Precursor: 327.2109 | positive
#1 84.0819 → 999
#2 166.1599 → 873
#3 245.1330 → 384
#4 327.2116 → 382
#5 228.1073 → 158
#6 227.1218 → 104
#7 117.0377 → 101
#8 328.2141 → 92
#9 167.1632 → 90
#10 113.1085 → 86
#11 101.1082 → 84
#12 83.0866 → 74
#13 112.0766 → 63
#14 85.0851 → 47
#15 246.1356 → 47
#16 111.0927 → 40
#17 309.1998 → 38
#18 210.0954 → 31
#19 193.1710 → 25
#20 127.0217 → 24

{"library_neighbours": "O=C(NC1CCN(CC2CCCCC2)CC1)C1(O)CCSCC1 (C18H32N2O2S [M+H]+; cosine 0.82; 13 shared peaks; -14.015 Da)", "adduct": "[M+H]+", "formula": "C17H30N2O2S", "fragments": "245.1330 C11H21N2O2S+; 228.1073 C11H18NO2S+; 227.1218 C11H19N2OS+; 166.1599 C11H20N+; 84.0819 C5H10N+", "rdbe": "4", "name": "N-(1-cyclohexylpiperidin-3-yl)-4-hydroxythiane-4-carboxamide", "smiles": "C1CCCC(N2CCCC(NC(=O)C3(O)CCSCC3)C2)C1", "instrument": "Bruker timsTOF Pro 2", "collision_energy": "40 eV", "ccs": "188.8"}
